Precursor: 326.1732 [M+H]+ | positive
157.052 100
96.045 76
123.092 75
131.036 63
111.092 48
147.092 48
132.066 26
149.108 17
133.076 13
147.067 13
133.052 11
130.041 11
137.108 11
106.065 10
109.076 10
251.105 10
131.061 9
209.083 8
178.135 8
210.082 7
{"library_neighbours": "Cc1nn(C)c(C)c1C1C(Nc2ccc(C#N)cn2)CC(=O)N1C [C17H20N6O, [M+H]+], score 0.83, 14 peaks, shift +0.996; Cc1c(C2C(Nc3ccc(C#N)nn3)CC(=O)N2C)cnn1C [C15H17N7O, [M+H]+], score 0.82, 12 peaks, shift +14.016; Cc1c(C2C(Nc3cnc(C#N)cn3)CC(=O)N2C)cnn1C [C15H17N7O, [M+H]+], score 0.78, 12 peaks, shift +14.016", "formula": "C16H19N7O", "precursor_ion": "C16H20N7O+", "rdbe": "11", "groups": "lactam; nitrile; pyrazole", "smiles": "c1(NC2CC(=O)N(C)C2c2c(C)nn(C)c2C)ccc(C#N)nn1", "instrument": "Bruker timsTOF Pro 2", "collision_energy": "60 eV", "ccs": "179.9"}
